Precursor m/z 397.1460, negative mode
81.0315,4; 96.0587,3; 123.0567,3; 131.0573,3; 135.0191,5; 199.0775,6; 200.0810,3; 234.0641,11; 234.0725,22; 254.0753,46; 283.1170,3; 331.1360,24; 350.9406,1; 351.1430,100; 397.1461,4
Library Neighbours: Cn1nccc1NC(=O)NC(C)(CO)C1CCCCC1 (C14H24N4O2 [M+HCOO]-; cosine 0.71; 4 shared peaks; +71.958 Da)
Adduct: [M+HCOO]-
Formula: C15H21FN6OS
Smiles: N(C(=O)NCC1CC(F)CN1Cc1csc(C)n1)c1cnn(C)c1
Instrument: Bruker timsTOF Pro 2
Collision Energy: stepped 20/40/60 eV
Ccs: 196.6
